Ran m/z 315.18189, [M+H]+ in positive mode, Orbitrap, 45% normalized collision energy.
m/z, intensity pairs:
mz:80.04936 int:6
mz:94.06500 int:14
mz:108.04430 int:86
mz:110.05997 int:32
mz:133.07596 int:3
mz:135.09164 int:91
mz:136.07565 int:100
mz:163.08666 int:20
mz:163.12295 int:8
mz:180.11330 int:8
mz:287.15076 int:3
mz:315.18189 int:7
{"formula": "C17H22N4O2", "smiles": "C1Cc2nc(C)[nH]c2CC1C(=O)NCc1cccnc1OCC"}
